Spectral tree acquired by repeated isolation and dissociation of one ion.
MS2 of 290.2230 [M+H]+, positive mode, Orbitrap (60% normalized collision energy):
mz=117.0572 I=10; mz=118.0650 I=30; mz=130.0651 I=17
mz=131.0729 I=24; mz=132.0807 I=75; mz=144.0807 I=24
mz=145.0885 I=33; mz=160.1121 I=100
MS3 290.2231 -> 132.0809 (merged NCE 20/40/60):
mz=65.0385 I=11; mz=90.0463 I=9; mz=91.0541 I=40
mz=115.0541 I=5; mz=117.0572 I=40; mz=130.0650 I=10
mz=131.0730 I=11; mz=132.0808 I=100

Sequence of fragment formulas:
C17H28N3O+ -(C8H18N2O)-> C9H10N+
Q: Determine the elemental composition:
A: C17H27N3O
Q: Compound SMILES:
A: CC(C)NC(=O)CCNC1CCCN(C)c2ccccc21
